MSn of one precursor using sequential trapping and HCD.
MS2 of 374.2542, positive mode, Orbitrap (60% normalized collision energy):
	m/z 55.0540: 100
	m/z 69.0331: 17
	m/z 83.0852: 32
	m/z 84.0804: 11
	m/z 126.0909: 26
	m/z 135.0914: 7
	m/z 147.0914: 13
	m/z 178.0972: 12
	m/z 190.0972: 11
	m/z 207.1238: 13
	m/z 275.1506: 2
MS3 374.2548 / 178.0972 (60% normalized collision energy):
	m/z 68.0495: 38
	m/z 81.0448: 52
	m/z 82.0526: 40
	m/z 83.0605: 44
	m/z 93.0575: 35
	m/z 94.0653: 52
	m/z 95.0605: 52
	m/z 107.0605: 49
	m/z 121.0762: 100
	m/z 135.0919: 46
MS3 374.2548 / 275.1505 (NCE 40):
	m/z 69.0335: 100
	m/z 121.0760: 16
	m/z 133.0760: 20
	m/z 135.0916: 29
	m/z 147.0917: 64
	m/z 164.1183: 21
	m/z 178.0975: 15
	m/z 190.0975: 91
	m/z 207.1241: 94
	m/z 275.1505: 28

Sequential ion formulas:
C20H32N5O2+, minus C11H20N2O gives C9H12N3O+
C20H32N5O2+, minus C6H13N gives C14H19N4O2+
What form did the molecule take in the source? [M+H]+
Anyone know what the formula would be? C20H31N5O2
Inferred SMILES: CC1CCN(C(=O)N2CC(CNC(=O)C3CC3)C(c3cncn3C)C2)CC1
